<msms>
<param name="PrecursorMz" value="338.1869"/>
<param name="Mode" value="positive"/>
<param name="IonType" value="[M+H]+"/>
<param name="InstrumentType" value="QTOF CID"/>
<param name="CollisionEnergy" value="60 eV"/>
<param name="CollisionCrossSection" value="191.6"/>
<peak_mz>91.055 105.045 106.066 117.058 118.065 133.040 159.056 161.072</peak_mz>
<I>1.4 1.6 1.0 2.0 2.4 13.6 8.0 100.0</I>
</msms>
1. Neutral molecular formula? C20H23N3O2
2. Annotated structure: O=C(Nc1cnc2c(c1)CCC2)N1CCOC(c2ccccc2)CC1
3. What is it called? N-{5H,6H,7H-cyclopenta[b]pyridin-3-yl}-7-phenyl-1,4-oxazepane-4-carboxamide
